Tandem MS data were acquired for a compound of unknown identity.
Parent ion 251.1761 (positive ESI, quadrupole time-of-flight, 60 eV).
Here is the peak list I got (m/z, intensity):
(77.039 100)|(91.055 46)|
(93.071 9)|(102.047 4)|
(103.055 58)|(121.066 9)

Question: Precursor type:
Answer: [M+H]+
Question: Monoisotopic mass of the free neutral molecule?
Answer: 250.1681
Question: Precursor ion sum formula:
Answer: C14H23N2O2+
Question: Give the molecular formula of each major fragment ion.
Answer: 103.055 C8H7+, 91.055 C7H7+, 77.039 C6H5+
Question: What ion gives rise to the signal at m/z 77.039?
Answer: C6H5+
Question: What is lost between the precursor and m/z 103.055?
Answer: C6H16N2O2
Question: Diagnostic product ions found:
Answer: 91.055 = benzyl/tropylium, 77.039 = phenyl
Question: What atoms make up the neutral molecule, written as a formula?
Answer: C14H22N2O2
Question: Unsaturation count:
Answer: 5
Question: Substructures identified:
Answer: urea; benzene ring
Question: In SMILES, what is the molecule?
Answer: C(C)NC(=O)NC(C)c1cccc(OC(C)C)c1
Question: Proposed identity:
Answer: 3-ethyl-1-{1-[3-(propan-2-yloxy)phenyl]ethyl}urea
